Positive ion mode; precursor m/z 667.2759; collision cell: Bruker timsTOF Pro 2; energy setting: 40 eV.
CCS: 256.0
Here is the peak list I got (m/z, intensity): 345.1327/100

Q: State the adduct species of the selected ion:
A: [2M+Na]+
Q: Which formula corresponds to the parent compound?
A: C18H18N4O2
Q: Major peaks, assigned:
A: 345.1327 C18H18N4NaO2+
